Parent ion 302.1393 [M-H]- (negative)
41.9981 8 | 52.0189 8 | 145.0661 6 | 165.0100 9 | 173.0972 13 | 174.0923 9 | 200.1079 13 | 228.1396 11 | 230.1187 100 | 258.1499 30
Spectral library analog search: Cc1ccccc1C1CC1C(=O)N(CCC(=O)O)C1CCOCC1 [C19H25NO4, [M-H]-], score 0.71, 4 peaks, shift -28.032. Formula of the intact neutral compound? C17H21NO4. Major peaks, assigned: 258.1499 C16H20NO2-; 230.1187 C14H16NO2-; 200.1079 C13H14NO-. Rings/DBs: 8. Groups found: carboxylic acid, amide, benzene ring. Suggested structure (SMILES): O=C(NC1(C(=O)O)CCOCC1)c1ccc(C2CCC2)cc1. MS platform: Orbitrap ID-X. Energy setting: NCE 45%.
